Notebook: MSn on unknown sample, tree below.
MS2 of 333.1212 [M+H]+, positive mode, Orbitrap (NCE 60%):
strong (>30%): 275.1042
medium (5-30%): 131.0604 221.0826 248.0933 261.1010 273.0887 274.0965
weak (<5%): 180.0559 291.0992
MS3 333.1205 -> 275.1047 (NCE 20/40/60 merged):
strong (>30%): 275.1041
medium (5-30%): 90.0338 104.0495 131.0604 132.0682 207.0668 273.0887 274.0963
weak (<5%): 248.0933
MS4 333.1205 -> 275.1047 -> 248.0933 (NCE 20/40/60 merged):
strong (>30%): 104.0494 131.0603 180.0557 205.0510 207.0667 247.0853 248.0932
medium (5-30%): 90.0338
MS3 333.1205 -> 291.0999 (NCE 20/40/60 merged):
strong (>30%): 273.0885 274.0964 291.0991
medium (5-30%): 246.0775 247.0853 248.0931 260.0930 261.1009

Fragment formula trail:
C16H13N8O+ -(CH2N2O)-> C15H11N6+ -(CHN)-> C14H10N5+
C16H13N8O+ -(CH2N2)-> C15H11N6O+
formula: C16H12N8O
smiles: Cc1nc2ccc(-n3c(-c4nonc4N)nc4cnccc43)cc2[nH]1
